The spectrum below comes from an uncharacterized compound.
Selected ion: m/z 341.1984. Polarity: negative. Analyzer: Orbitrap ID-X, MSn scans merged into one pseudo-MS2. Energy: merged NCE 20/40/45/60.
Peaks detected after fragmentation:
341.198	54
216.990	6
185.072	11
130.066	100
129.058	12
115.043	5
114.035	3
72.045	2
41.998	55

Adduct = [M-H]-
Formula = C19H26N4O2
Rdbe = 9
Groups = amide; urea; benzene ring; indole; piperidine
Smiles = CC(=O)N(C)C1CCN(C(=O)NCCc2cccc3[nH]ccc23)CC1
